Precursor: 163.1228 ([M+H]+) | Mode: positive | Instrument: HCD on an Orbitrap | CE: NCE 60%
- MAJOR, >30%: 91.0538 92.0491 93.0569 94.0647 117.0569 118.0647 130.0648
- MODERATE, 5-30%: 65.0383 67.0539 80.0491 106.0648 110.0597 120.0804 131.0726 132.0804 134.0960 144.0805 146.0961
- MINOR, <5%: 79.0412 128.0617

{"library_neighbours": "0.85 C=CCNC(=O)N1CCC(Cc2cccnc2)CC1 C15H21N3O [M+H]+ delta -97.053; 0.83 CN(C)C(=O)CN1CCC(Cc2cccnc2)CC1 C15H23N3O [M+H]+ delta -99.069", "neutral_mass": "162.1157", "formula": "C10H14N2", "smiles": "c1cncc(C2CCCCN2)c1", "main_family": "Solanaceae"}
